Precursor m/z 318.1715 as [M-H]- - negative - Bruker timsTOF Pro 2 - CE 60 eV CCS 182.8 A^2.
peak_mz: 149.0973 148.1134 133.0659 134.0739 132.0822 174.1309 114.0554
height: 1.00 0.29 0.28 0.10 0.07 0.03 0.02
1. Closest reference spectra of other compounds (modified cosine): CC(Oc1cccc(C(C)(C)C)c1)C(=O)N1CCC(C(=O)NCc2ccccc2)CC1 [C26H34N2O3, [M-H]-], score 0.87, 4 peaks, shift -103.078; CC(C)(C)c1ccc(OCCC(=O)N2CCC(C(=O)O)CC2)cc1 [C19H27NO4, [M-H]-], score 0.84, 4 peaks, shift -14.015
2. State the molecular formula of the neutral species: C18H25NO4
3. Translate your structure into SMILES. O=C(O)C1CC(NC(=O)C(C)Oc2ccc(C(C)(C)C)cc2)C1
